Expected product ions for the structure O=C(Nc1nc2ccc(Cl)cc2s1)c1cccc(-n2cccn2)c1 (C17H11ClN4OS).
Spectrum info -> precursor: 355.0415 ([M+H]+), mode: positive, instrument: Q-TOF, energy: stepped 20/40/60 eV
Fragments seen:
M/Z	rel. int.	Annotation
89.040	0.04	C7H5+
116.050	0.23
117.047	0.08
142.054	0.09
143.061	0.52	C9H7N2+
171.056	1.00
355.042	0.29	C17H12ClN4OS+
CCS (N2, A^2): 185.0
